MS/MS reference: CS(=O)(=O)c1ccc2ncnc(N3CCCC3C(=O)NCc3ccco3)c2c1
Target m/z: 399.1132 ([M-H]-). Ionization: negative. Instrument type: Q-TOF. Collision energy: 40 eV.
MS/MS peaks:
143.061 ... 8
169.065 ... 5
180.012 ... 10
193.008 ... 40
197.096 ... 5
207.023 ... 8
208.032 ... 29
212.119 ... 5
215.016 ... 4
221.039 ... 5
222.035 ... 4
223.055 ... 12
225.036 ... 5
226.044 ... 24
233.026 ... 5
243.048 ... 26
248.050 ... 25
259.054 ... 7
261.059 ... 5
276.083 ... 100
CCS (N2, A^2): 197.9
